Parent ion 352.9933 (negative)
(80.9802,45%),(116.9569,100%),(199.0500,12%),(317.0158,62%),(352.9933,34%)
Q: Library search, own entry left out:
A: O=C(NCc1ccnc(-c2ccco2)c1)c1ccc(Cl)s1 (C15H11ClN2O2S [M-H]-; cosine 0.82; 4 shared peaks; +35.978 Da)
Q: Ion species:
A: [M+Cl]-
Q: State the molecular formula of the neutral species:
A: C15H11ClN2O2S
Q: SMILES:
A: O=C(NCc1cncc(-c2ccoc2)c1)c1ccc(Cl)s1
Q: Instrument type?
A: Orbitrap ID-X, MSn scans merged into one pseudo-MS2
Q: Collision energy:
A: merged NCE 15/20/40/60
